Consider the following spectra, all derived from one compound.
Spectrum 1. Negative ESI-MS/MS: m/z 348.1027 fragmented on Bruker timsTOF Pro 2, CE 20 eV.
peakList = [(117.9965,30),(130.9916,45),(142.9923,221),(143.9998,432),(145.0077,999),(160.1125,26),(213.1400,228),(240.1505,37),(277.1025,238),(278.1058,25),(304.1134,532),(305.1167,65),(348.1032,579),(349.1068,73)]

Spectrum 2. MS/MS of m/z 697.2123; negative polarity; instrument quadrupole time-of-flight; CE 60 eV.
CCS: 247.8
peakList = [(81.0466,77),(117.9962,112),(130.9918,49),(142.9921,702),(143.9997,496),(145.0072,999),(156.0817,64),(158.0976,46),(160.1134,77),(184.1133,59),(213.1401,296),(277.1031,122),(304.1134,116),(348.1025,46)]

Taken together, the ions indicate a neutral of 349.1100 from 348.1027 as [M-H]-, 349.1098 from 697.2123 as [2M-H]-.
FORMULA: C16H19N3O4S
FRAGMENTS: from the [M-H]- precursor, 304.1134 C15H18N3O2S-, 145.0077 C4H5N2O2S-, 143.9998 C4H4N2O2S-, 142.9923 C4H3N2O2S-, 130.9916 C3H3N2O2S-
SMILES: Cc1cc(C)c2c(c1)N(S(=O)(=O)c1cnn(CC(=O)O)c1)CCC2
